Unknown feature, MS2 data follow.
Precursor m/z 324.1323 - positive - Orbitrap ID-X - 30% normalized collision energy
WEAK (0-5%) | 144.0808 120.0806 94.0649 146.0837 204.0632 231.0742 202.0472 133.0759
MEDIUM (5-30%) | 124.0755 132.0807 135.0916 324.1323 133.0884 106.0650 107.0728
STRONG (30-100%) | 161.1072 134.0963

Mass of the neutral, [M+H]+ basis: 324.1323 - 1.0073 = 323.1250 Da
Candidates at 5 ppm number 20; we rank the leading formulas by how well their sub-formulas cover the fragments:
C11H14FN9O2 -1.3 ppm, 100%
C16H16F3N3O +1.5 ppm, 100%
C14H13N9O +2.2 ppm, 100%
On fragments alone C16H16F3N3O and C14H13N9O are a draw. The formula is C16H16F3N3O (+1.5 ppm, RDBE 9).
MS2 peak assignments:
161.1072 C10H13N2+, loss of C6H4F3NO
135.0916 C8H11N2+, loss of C8H6F3NO
134.0963 C9H12N+, loss of C7H5F3N2O
133.0884 C9H11N+, loss of C7H6F3N2O
132.0807 C9H10N+, loss of C7H7F3N2O
107.0728 C7H9N+, loss of C9H8F3N2O
106.0650 C7H8N+, loss of C9H9F3N2O
Likely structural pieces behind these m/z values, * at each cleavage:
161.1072 *C1CN(Cc2cccc(C)n2)C1
107.0728 *Cc1cccc(C)n1
106.0650 *Cc1cccc(C)n1
The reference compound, Cc1cccc(CN2CC(Oc3ccnc(C(F)(F)F)c3)C2)n1, has the formula C16H16F3N3O.
